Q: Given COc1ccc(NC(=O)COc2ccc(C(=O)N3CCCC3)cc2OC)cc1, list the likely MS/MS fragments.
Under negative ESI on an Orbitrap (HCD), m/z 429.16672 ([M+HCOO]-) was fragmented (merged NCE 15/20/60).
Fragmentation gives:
strong (>30%): 44.99776 205.07451 220.09745 323.13937 383.16103
medium (5-30%): 295.10919 325.15503
weak (<5%): 89.02388
